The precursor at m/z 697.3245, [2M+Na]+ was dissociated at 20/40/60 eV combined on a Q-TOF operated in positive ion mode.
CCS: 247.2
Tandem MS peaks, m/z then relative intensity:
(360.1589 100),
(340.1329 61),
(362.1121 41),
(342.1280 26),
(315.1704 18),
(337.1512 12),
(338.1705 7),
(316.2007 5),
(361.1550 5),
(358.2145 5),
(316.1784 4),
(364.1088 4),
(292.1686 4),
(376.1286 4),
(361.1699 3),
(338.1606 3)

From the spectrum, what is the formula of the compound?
C21H23NO3
Please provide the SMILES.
C(NC(=O)C1Cc2ccccc2C1)C(CC)(C(=O)O)c1ccccc1
